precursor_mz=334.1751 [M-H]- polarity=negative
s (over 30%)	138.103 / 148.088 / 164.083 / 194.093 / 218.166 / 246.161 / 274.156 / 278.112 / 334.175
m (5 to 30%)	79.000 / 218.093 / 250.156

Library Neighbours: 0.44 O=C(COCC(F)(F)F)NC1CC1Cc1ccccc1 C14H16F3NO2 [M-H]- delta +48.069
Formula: C15H24F3N3O2
Fragments: 194.093 C9H12N3O2-; 148.088 C8H10N3-; 138.103 C7H12N3-
Groups: amide, pyrazole, trifluoromethyl
Smiles: CC(C)(C)c1cc(NC(=O)COCC(F)(F)F)n(C(C)(C)C)n1
Name: N-(1,3-di-tert-butyl-1H-pyrazol-5-yl)-2-(2,2,2-trifluoroethoxy)acetamide
Instrument: Bruker timsTOF Pro 2
Collision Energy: 40 eV
Ccs: 183.2
